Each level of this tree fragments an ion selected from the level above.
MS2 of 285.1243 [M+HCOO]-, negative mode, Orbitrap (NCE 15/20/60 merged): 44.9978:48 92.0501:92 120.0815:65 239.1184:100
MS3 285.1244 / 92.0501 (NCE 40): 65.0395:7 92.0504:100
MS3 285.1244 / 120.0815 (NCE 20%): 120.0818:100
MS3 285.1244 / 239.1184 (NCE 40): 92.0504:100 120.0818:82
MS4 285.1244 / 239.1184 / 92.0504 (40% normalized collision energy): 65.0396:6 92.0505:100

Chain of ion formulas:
C16H17N2O3-, minus C10H11NO3 gives C6H6N-
C16H17N2O3-, minus C8H7NO3 gives C8H10N-
C16H17N2O3-, minus CH2O2 gives C15H15N2O-, minus C9H9NO gives C6H6N-
formula	C15H16N2O
smiles	CCc1ccc(NC(=O)Nc2ccccc2)cc1
name	INH14
